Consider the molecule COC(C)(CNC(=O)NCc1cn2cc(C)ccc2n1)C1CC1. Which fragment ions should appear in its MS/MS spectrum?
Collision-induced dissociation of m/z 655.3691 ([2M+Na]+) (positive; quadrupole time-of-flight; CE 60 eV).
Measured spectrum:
strong (>30%): 210.065 [C10H9N3NaO+] 339.180 [C17H24N4NaO2+]
medium (5-30%): 184.086
weak (<5%): 152.105 [C7H15NNaO+] 307.153 [C16H20N4NaO+]
CCS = 262.6
